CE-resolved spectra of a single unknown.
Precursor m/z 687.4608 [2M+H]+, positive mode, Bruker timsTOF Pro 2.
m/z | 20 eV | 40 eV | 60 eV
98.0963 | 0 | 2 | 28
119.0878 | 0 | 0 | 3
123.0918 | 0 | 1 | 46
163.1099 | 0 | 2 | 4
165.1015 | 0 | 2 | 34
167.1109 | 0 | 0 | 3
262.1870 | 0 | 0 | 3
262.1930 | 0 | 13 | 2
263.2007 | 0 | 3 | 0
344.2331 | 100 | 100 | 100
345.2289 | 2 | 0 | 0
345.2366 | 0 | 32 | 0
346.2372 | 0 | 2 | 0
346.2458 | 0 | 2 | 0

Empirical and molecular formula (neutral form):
C20H29N3O2
Substance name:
1-[2-(5-methylfuran-2-yl)azepan-1-yl]-3-(1,3,5-trimethyl-1H-pyrazol-4-yl)propan-1-one
Translate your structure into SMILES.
Cc1ccc(C2CCCCCN2C(=O)CCc2c(C)nn(C)c2C)o1
